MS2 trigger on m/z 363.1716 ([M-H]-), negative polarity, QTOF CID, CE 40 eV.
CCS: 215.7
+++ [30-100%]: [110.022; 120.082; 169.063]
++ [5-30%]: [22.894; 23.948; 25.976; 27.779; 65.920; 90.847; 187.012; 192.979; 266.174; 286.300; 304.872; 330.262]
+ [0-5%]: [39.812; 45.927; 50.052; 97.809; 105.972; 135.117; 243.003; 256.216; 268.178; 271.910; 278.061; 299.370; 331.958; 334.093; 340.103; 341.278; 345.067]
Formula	C22H24N2O3
Precursor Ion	C22H23N2O3-
Fragments	266.174 C18H22N2-, 110.022 C5H4NO2-
Rdbe	12
Groups	amide; lactam; alcohol; benzene ring
Smiles	Cc1cccc(N2CC(C(=O)NC3c4ccccc4CC3O)CC2=O)c1C
Name	1-(2,3-dimethylphenyl)-N-(2-hydroxy-2,3-dihydro-1H-inden-1-yl)-5-oxopyrrolidine-3-carboxamide
